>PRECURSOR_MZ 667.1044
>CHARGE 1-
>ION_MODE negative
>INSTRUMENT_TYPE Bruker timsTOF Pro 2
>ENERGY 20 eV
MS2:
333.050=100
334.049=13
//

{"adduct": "[2M-H]-", "formula": "C14H14N4O2S2"}
